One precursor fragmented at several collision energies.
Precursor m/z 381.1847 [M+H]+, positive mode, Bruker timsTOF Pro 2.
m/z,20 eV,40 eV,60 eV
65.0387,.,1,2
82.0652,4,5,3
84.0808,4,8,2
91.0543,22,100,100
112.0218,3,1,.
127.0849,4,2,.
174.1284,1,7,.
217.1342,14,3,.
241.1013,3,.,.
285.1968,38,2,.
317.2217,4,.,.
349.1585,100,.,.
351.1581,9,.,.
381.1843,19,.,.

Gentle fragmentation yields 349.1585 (C18H25N2O3S+) as the main ion, while stronger fragmentation makes 91.0543 (C7H7+) the main ion.
Formula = C19H28N2O4S
Name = 2-(1-methoxycyclobutyl)-N-(1-phenylmethanesulfonylpiperidin-4-yl)acetamide
Smiles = COC1(CC(=O)NC2CCN(S(=O)(=O)Cc3ccccc3)CC2)CCC1
